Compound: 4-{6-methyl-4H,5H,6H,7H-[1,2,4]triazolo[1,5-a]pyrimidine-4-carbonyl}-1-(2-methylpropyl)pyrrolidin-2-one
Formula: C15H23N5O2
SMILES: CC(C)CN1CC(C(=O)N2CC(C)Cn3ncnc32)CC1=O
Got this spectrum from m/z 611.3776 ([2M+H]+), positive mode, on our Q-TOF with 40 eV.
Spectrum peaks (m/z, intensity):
139.098, 9 C6H11N4+ | 168.103, 2 C9H14NO2+ | 193.109, 9 C9H13N4O+ | 221.104, 19 C10H13N4O2+ | 306.193, 100 C15H24N5O2+
Ion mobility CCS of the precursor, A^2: 254.1
